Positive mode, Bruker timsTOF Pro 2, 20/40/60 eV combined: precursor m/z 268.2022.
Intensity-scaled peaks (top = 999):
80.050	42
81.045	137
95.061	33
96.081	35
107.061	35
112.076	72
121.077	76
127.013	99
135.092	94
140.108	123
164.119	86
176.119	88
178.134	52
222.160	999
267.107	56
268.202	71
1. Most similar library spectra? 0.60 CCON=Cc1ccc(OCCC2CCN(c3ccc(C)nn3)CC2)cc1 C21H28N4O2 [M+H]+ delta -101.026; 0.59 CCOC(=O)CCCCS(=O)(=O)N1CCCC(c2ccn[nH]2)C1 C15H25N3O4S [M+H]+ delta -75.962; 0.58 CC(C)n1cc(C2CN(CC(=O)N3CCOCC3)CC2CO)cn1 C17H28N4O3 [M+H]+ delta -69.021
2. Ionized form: [M+H]+
3. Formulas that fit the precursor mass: C14H25N3O2 (+0.9 ppm), C7H25N9S (-1.6 ppm), C11H26FN3O3 (-3.4 ppm), C9H26ClN7 (+4.1 ppm), C7H22FN9O (+6.7 ppm)
4. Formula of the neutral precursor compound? C14H25N3O2
5. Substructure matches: tertiary amine, piperidine, pyrazole
6. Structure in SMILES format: CCOC(CN1CCCC(c2ccn[nH]2)C1)OCC
